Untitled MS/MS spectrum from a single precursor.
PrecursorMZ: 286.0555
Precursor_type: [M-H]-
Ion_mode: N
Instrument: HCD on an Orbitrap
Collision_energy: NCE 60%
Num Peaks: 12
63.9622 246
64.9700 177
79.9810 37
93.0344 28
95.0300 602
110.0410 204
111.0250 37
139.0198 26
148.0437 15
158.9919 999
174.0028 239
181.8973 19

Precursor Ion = C12H13FNO4S-
Fragments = 174.0028 C6H5FNO2S-, 158.9919 C6H4FO2S-, 95.0300 C6H4F-, 79.9810 H2NO2S-, 64.9700 HO2S-, 63.9622 O2S-
Formula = C12H14FNO4S
Rdbe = 6
Smiles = O=S(=O)(c1ccc(F)cc1)N1CCC(C(=O)O)CC1
